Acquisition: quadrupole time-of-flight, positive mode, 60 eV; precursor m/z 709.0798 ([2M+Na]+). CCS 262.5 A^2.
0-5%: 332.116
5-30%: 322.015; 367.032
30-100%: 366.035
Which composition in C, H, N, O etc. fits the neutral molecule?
C16H13N3O2S2
